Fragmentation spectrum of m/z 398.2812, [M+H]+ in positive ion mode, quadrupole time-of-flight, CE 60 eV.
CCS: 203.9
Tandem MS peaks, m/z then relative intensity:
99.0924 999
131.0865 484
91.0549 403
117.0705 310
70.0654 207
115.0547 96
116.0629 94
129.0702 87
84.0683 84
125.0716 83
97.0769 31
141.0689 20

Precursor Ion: C24H36N3O2+
Fragments: 131.0865 C10H11+; 117.0705 C9H9+; 99.0924 C5H11N2+; 91.0549 C7H7+; 70.0654 C4H8N+
Formula: C24H35N3O2
Rdbe: 9
Groups: amide; tertiary amine; benzene ring; piperazine
Smiles: CC1CCCC(NC(=O)CN2CCN(C(=O)CC3CC3c3ccccc3)CC2)C1
